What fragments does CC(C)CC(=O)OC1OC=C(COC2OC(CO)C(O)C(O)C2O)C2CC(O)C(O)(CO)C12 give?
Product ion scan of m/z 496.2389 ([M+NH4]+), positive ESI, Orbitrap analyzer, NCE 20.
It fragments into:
151.076|0.02, 161.060|0.05, 179.071|0.11, 197.081|1.00, 214.108|0.03
